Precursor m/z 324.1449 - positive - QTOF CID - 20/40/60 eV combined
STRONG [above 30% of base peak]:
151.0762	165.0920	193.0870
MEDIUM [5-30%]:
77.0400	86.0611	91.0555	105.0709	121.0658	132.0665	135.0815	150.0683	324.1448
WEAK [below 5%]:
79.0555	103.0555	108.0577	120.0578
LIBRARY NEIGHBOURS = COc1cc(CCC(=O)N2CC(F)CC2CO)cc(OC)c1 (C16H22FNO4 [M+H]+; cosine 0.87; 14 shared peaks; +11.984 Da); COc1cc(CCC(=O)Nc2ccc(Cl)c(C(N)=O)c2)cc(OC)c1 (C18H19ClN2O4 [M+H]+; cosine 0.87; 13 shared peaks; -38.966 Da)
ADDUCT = [M+H]+
NEUTRAL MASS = 323.1369
CANDIDATE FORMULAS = C17H17N5O2 (-1.9 ppm), C12H17F4N5O (+2.2 ppm), C16H21NO6 (+2.3 ppm); 33 CHNOPSFCl formulas within 10 ppm
FORMULA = C16H21NO6
FRAGMENTS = 193.0870 C11H13O3+, 165.0920 C10H13O2+, 151.0762 C9H11O2+
SMILES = COc1cc(CCC(=O)N2CCOC(C(=O)O)C2)cc(OC)c1
NAME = 4-[3-(3,5-dimethoxyphenyl)propanoyl]morpholine-2-carboxylic acid
